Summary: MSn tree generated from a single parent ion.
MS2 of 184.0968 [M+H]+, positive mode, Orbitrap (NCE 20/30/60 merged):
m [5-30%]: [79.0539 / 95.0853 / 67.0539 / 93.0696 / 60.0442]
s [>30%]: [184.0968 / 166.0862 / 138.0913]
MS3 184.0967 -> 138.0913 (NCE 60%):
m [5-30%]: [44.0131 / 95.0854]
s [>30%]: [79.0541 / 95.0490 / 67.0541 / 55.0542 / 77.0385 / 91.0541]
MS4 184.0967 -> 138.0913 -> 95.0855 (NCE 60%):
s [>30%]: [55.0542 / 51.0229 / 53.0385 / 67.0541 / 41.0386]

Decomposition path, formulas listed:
C9H14NO3+ -(CH2O2)-> C8H12NO+ -(CHNO)-> C7H11+
Q: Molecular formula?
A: C9H13NO3
Q: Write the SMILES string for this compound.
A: O=C1CC2CCC(C(=O)O)CC2N1
